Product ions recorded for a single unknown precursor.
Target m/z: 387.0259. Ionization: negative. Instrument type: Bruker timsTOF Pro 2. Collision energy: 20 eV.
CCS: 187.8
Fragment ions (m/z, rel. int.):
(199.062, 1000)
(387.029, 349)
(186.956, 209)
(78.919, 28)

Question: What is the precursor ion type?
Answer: [M-H]-
Question: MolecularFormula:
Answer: C17H14BrFN4O
Question: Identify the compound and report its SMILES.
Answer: Cc1n[nH]c(-c2ccc(NC(=O)Cc3cc(F)ccc3Br)cc2)n1
